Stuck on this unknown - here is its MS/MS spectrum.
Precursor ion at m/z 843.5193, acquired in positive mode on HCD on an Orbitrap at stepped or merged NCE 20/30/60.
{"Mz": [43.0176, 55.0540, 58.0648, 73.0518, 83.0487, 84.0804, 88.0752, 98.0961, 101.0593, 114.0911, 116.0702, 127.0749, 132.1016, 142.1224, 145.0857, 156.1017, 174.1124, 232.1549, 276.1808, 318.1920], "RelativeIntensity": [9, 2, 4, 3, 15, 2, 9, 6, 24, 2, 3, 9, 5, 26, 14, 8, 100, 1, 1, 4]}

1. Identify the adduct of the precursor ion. [M+H]+
2. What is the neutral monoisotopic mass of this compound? 842.5140
3. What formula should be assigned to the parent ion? C43H75N2O14+
4. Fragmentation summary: 174.1124 C8H16NO3+; 145.0857 C7H13O3+; 142.1224 C8H16NO+; 127.0749 C7H11O2+; 101.0593 C5H9O2+; 88.0752 C4H10NO+; 83.0487 C5H7O+; 43.0176 C2H3O+
5. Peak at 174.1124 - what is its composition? C8H16NO3+
6. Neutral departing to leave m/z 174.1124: C35H59NO11
7. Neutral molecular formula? C43H74N2O14
8. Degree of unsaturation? 8
9. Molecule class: Organooxygen compounds / Carbohydrates and carbohydrate conjugates
10. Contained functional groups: lactone; aldehyde; alcohol; methoxy; tertiary amine; glycoside
11. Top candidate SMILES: COC1C(O)CC(=O)OC(C)CC=CC=CC(OC2CCC(N(C)C)C(C)O2)C(C)CC(CC=O)C1OC1OC(C)C(OC2CC(C)(O)C(O)C(C)O2)C(N(C)C)C1O
12. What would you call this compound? Spiramycin
13. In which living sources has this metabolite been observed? Streptomyces ambofaciens, Streptomyces albofaciens
